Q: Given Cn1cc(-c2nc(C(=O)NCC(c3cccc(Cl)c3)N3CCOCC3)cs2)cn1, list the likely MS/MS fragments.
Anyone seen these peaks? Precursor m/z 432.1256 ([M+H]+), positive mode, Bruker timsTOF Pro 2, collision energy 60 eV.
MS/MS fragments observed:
strong (>30%): 120.0562 164.0283 [C7H6N3S+] 192.0232 [C8H6N3OS+]
medium (5-30%): 137.0166
weak (<5%): 132.0552
Collision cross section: 208.7
